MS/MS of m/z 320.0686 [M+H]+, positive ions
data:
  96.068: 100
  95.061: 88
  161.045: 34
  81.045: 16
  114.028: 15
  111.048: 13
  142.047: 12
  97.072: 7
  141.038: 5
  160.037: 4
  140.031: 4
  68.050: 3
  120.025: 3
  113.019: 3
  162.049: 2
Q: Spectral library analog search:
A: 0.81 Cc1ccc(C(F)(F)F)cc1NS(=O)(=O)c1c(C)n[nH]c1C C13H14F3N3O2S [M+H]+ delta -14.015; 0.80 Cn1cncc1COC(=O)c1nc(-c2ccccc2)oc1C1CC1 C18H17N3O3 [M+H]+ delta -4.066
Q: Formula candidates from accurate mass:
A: C12H12F3N3O2S (+3.4 ppm), C11H14ClF4NO3 (+4.7 ppm), C11H23Cl2NOS2 (+4.7 ppm), C9H16F2NO7P (-6.0 ppm), C7H13ClF3N7S (+6.1 ppm); 75 CHNOPSFCl formulas within 10 ppm
Q: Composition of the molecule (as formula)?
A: C12H12F3N3O2S
Q: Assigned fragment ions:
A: 96.068 C5H8N2+; 95.061 C5H7N2+; 81.045 C4H5N2+
Q: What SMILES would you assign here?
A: Cc1n[nH]c(C)c1S(=O)(=O)Nc1cccc(C(F)(F)F)c1
Q: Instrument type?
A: Bruker timsTOF Pro 2
Q: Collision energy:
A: 60 eV
Q: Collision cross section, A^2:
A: 166.2
